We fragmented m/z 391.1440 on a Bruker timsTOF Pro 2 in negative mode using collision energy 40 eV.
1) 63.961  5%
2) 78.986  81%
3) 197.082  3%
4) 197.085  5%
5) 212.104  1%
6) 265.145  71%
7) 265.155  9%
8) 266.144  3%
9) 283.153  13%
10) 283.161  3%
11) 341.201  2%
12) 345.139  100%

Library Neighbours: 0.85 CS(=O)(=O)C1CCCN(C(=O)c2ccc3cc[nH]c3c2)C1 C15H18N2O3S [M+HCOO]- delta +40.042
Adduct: [M+HCOO]-
Neutral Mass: 346.1463
Formula: C17H22N4O2S
Smiles: CS(=O)(=O)C1CCCN(c2cc(Nc3ccccc3)ncn2)CC1
Name: 6-(4-methanesulfonylazepan-1-yl)-N-phenylpyrimidin-4-amine
